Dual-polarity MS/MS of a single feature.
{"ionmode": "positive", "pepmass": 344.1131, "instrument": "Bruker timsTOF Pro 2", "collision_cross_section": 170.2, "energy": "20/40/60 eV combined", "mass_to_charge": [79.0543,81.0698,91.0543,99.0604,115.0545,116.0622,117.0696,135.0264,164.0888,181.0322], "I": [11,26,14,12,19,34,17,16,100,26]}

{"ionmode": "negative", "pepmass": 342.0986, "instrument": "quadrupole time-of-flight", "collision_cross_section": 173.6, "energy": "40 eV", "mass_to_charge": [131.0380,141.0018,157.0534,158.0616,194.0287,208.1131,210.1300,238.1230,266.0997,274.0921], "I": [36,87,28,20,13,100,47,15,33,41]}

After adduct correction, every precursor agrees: 343.1058 from 344.1131 as [M+H]+; 343.1059 from 342.0986 as [M-H]-.
Formula	C16H19F2NO3S
Fragments	from the [M-H]- precursor, 208.1131 C15H14N-; 158.0616 C10H8NO-; 157.0534 C10H7NO-; 141.0018 C6H5O2S-; 131.0380 C8H5NO-
Smiles	O=C(NC1CCS(=O)(=O)c2ccccc21)C1(C(F)F)CCCC1
Name	1-(difluoromethyl)-N-(1,1-dioxo-3,4-dihydro-2H-1lambda6-benzothiopyran-4-yl)cyclopentane-1-carboxamide
